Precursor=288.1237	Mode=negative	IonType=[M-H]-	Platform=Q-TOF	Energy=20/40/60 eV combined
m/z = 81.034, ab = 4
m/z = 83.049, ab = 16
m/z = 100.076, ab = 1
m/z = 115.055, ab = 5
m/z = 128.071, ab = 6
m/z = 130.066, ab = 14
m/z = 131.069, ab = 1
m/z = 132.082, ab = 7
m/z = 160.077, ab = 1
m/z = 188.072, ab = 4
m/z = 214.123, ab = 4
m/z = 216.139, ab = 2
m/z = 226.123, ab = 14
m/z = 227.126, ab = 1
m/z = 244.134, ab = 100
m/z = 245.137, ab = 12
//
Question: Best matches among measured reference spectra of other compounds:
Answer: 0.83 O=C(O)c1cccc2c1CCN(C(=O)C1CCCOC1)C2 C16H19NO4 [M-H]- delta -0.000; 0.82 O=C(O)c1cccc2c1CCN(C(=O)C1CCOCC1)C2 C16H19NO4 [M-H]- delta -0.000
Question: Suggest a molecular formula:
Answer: C16H19NO4
Question: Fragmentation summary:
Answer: 244.134 C15H18NO2-, 226.123 C15H16NO-, 214.123 C14H16NO-, 132.082 C9H10N-, 130.066 C9H8N-, 128.071 C6H10NO2-, 115.055 C9H7-, 83.049 C5H7O-
Question: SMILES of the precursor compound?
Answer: O=C(NC1(C(=O)O)CCc2ccccc21)C1CCCCO1
